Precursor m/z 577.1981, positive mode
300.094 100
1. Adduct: [2M+Na]+
2. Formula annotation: C11H14F3N3O2
3. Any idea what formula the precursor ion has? C22H28F6N6NaO4+
4. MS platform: Bruker timsTOF Pro 2
5. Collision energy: stepped 20/40/60 eV
6. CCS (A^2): 228.9
